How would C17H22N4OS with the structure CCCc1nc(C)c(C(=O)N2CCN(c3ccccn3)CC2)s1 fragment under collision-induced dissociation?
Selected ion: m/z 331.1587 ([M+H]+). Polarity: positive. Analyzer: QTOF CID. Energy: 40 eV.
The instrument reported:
70.995 | 14
109.077 | 4 C6H9N2+
139.991 | 4
140.054 | 93 C7H10NS+
168.049 | 100 C8H10NOS+
170.046 | 6
179.119 | 3
